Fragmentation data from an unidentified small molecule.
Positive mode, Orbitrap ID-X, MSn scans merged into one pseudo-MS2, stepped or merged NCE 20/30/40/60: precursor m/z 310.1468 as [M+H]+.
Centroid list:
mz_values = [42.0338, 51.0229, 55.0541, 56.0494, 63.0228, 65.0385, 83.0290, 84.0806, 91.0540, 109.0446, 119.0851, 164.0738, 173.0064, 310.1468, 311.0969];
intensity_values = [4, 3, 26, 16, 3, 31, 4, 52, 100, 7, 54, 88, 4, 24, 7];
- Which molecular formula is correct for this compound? C16H23NO3S
- Structure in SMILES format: C1CC(S(C)(=O)=O)CCN1C(=O)C(CC)c1ccccc1
